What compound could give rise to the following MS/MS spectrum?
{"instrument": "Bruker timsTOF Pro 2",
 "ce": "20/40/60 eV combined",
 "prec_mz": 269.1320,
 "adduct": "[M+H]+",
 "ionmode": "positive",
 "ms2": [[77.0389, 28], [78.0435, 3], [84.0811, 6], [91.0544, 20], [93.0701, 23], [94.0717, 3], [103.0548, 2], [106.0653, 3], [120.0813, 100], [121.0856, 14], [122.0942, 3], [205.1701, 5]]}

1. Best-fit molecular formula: C13H20N2O2S
2. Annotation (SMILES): Cc1ccc(NS(=O)(=O)N2CCCCC2)cc1C
